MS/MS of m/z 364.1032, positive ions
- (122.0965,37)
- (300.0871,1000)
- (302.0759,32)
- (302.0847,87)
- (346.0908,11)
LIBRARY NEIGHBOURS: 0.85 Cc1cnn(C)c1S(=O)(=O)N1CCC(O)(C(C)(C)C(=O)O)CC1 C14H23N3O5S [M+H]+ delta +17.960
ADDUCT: [M+H]+
CANDIDATE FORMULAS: C17H17NO8 (+1.4 ppm), C15H19F2NO5S (+2.0 ppm), C13H21F4NO2S2 (+2.6 ppm), C11H10F5N9 (-5.5 ppm), C17H24Cl2FNS (-8.6 ppm); 106 CHNOPSFCl formulas within 10 ppm
FORMULA: C15H19F2NO5S
FRAGMENTS: 302.0847 C13H17FNO4S+, 300.0871 C14H16F2NO2S+, 122.0965 C8H12N+
NAME: 2-[1-(2,3-difluorobenzenesulfonyl)-4-hydroxypiperidin-4-yl]-2-methylpropanoic acid
SMILES: CC(C)(C(=O)O)C1(O)CCN(S(=O)(=O)c2cccc(F)c2F)CC1
INSTRUMENT: Bruker timsTOF Pro 2
COLLISION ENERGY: 20 eV
CCS: 175.2
